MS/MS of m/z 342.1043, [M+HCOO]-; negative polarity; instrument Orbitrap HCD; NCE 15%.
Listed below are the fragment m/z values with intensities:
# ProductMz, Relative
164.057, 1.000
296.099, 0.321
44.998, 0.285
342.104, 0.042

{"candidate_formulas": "C12H16FN5OS (+0.5 ppm), C13H22Cl2FNO (-0.5 ppm), C11H18ClF2N3O2 (+1.8 ppm), C16H21Cl2N (+3.3 ppm), C11H15N5O5 (-4.1 ppm); 17 CHNOPSFCl formulas within 5 ppm", "formula": "C11H15N5O5", "fragments": "296.099 C11H14N5O5-", "class": "Nucleosides, nucleotides, and analogues > Purine nucleosides", "name": "Spongosine", "smiles": "COc1nc(N)c2ncn(C3OC(CO)C(O)C3O)c2n1"}
